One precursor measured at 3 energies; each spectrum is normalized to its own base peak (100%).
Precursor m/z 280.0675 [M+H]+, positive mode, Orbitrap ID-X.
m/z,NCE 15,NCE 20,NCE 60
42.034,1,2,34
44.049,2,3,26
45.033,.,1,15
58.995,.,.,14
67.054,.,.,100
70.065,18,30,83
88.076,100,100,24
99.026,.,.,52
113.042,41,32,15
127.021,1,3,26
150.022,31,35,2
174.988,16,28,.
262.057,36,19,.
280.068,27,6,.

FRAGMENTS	262.057 C10H16NO3S2+, 174.988 C6H7O2S2+, 150.022 C4H8NO3S+, 113.042 C6H9S+, 99.026 C5H7S+, 88.076 C4H10NO+, 70.065 C4H8N+, 45.033 C2H5O+
FORMULA	C10H17NO4S2
SMILES	S(=O)(=O)(c1cc(C)c(C)s1)N(CCO)CCO
